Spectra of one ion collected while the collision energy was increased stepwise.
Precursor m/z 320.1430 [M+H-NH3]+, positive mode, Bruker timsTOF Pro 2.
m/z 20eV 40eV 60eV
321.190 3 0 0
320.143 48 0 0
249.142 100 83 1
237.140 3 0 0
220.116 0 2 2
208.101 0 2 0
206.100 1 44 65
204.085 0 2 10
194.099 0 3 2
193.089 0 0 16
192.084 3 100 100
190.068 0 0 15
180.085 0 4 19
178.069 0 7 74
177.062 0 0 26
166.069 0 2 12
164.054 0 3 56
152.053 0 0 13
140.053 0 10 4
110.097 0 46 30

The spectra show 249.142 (C14H21N2S+) as the strongest signal at low energy, with 192.084 (C11H14NS+) taking its place at high energy.
FRAGMENTS	249.142 C14H21N2S+, 206.100 C12H16NS+, 192.084 C11H14NS+, 190.068 C11H12NS+, 180.085 C10H14NS+, 178.069 C10H12NS+, 177.062 C10H11NS+, 166.069 C9H12NS+
FORMULA	C16H24N4O2S
SMILES	CC(C(=O)NC(N)=O)N1CCC(c2nc3c(s2)CCCC3)CC1
